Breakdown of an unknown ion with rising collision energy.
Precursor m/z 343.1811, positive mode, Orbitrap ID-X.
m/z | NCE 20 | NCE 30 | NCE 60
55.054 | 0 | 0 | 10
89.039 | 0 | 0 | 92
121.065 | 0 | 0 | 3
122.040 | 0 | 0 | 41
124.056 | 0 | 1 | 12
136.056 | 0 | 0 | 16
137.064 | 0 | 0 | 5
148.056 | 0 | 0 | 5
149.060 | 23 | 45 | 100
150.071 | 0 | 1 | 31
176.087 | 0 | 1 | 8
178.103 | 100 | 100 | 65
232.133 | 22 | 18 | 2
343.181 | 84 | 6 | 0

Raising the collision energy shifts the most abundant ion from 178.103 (C11H13FN+) to 149.060 (C9H9O2+).
Adduct	[M+H]+
Fragments	232.133 C14H18NO2+; 178.103 C11H13FN+; 150.071 C9H9FN+; 149.060 C9H9O2+; 136.056 C8H7FN+; 124.056 C7H7FN+; 122.040 C7H5FN+; 89.039 C7H5+
Formula	C20H23FN2O2
Smiles	COCc1ccc(C(=O)NC2CCCN(c3ccccc3F)C2)cc1
